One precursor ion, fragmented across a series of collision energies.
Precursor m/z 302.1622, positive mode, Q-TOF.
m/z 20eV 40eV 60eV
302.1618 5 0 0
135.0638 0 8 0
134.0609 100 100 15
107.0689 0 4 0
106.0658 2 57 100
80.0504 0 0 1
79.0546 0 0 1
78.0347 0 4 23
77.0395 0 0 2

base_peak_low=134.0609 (C8H8NO+); base_peak_high=106.0658 (C7H8N+)
Adduct	[M+H]+
Formula	C15H19N5O2
Smiles	O=C(CCc1ccccn1)N1CCC(c2nc(=O)[nH][nH]2)CC1
